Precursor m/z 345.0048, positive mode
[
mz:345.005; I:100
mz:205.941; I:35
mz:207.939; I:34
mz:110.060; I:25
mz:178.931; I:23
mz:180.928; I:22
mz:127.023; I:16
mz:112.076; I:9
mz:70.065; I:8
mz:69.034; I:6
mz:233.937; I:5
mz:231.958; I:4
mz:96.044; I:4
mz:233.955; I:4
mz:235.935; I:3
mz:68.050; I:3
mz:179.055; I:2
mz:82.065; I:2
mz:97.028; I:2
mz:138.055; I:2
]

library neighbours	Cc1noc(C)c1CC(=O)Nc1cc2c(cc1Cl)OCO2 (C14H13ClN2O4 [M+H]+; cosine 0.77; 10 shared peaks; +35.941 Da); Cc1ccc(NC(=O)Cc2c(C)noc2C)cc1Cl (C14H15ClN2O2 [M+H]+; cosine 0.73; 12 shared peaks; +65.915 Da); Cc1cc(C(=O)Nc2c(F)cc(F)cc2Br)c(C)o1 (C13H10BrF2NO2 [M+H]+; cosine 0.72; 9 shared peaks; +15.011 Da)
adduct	[M+H]+
formula	C13H11BrF2N2O2
fragments	233.937 C7H3BrF2NO+, 231.958 C8H5BrF2N+, 205.941 C6H3BrF2N+, 127.023 C6H3F2N+, 112.076 C6H10NO+, 110.060 C6H8NO+, 96.044 C5H6NO+, 70.065 C4H8N+
smiles	O=C(Cc1c(C)noc1C)Nc1cc(Br)c(F)cc1F
instrument	Bruker timsTOF Pro 2
collision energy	stepped 20/40/60 eV
ccs	172.9
